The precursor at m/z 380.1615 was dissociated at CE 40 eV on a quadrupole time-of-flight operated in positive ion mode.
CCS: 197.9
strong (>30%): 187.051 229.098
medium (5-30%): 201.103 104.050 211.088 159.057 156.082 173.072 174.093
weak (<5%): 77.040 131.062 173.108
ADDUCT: [M+H]+
NEUTRAL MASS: 379.1532
PRECURSOR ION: C21H22N3O4+
FRAGMENTS: 229.098 C13H13N2O2+; 201.103 C12H13N2O+; 187.051 C10H7N2O2+
DIAGNOSTIC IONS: 77.040 = phenyl
FORMULA: C21H21N3O4
RDBE: 13
GROUPS: amide, benzene ring, pyrazole
SMILES: CCCOc1cn(-c2ccccc2)nc1C(=O)Nc1ccc2c(c1)OCCO2
